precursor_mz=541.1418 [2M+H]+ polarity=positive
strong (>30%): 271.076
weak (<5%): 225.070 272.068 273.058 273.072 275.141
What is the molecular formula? C11H14N2O4S
How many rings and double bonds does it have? 6
Instrument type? Bruker timsTOF Pro 2
Collision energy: 20 eV
Collision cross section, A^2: 213.5
